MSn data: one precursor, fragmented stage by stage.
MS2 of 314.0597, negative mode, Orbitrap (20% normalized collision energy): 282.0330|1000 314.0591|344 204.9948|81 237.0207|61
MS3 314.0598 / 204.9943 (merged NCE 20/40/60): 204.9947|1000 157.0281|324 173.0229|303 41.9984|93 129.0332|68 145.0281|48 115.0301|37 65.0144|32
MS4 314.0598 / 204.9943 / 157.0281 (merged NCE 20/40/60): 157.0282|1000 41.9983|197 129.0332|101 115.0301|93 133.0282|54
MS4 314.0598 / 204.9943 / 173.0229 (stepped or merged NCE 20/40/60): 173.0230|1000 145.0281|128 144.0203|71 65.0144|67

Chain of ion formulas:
C15H12N3O3S-, minus C7H9O gives C8H3N3O2S-, minus OS gives C8H3N3O-
C15H12N3O3S-, minus C7H9O gives C8H3N3O2S-, minus S gives C8H3N3O2-
1. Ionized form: [M-H]-
2. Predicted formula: C15H13N3O3S
3. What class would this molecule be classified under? Organoheterocyclic compounds > Benzimidazoles
4. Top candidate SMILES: [S+]([O-])(c1ccccc1)c1ccc2nc(NC(=O)OC)[nH]c2c1
